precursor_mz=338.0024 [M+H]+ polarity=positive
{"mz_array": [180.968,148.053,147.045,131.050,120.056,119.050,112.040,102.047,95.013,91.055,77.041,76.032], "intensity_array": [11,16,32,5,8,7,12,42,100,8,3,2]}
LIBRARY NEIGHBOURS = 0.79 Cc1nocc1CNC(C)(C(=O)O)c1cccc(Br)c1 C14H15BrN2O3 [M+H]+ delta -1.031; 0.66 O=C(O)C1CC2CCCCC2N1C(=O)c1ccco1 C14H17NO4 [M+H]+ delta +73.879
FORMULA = C14H12BrNO4
DIAGNOSTIC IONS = 77.041 = phenyl
GROUPS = carboxylic acid, amide, benzene ring, furan, aryl bromide
SMILES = CC(NC(=O)c1ccco1)(C(=O)O)c1cccc(Br)c1
NAME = 2-(3-bromophenyl)-2-[(furan-2-yl)formamido]propanoic acid
INSTRUMENT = Bruker timsTOF Pro 2
COLLISION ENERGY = 60 eV
CCS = 237.9
